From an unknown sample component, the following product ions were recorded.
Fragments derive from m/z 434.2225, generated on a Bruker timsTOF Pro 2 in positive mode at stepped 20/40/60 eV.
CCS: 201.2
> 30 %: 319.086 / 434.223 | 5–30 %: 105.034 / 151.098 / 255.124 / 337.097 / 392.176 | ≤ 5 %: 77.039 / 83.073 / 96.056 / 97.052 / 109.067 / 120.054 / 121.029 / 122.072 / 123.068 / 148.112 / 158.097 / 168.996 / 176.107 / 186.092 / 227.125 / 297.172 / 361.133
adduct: [M+H]+
formula: C21H31N5O3S
smiles: CC(C)n1cnnc1C1CCCN(S(=O)(=O)c2ccc(C(=O)N(CC)CC)cc2)C1
name: N,N-diethyl-4-({3-[4-(propan-2-yl)-4H-1,2,4-triazol-3-yl]piperidin-1-yl}sulfonyl)benzamide
